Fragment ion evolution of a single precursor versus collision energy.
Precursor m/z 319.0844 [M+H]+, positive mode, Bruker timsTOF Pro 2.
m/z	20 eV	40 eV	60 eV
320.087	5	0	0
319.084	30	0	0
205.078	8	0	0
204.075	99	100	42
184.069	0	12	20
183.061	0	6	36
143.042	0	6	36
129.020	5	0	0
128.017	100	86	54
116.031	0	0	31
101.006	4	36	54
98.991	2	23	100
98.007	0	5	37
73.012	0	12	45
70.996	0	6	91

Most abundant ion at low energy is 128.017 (C5H6NOS+); at high energy it is 98.991 (C4H3OS+).
- Major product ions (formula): 204.075 C8H9F3N3+, 128.017 C5H6NOS+, 98.991 C4H3OS+
- Identify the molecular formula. C12H13F3N4OS
- Any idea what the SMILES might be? COc1nscc1CN(C)c1nc(C)cc(C(F)(F)F)n1
